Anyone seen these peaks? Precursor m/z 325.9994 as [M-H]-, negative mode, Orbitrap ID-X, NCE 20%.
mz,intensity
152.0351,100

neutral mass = 327.0065
formula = C14H11Cl2NO4
fragments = 152.0351 C7H6NO3-
smiles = O=C(O)c1ccc(NCc2cc(Cl)cc(Cl)c2O)cc1O
